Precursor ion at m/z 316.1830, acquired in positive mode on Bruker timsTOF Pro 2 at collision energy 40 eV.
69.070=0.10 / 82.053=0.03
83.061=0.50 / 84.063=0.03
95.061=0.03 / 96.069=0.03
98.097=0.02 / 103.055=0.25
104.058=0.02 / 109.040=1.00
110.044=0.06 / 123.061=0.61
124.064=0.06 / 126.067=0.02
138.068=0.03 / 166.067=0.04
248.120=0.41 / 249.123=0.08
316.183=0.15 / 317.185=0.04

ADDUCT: [M+H]+
FORMULA: C18H22FN3O
FRAGMENTS: 248.120 C13H15FN3O+; 123.061 C8H8F+; 109.040 C5H5N2O+; 103.055 C8H7+; 83.061 C4H7N2+
SMILES: Cn1nccc1C(=O)N(CCc1cccc(F)c1)C1CCCC1
